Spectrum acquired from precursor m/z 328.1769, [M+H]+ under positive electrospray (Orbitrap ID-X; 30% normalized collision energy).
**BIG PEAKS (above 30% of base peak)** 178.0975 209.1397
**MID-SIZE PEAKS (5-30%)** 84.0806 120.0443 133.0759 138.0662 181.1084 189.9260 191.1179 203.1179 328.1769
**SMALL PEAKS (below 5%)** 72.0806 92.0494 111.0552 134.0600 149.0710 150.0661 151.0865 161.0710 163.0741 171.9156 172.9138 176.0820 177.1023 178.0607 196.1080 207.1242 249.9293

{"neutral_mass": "327.1695", "formula": "C17H21N5O2", "smiles": "COc1nccnc1N1CCC(N(C)C(=O)Cc2cccnc2)C1"}
